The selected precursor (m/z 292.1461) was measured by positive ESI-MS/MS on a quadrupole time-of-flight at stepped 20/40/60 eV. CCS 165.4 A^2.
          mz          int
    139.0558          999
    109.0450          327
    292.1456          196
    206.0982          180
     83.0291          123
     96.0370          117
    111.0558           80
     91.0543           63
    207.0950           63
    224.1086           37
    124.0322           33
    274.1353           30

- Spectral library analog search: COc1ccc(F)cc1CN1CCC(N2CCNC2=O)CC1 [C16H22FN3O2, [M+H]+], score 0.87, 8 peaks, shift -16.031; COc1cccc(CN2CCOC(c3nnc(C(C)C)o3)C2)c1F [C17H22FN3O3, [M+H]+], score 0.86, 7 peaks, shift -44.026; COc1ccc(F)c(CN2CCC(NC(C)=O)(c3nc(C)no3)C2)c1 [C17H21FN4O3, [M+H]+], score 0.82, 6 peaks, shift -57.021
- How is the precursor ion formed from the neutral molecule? [M+H]+
- Based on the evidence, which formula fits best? C15H18FN3O2
- Any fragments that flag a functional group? 109.0450 = fluorobenzyl; 91.0543 = benzyl/tropylium
- Predicted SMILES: O(C)c1ccc(F)c(CNC2CC(O)C2n2cccn2)c1
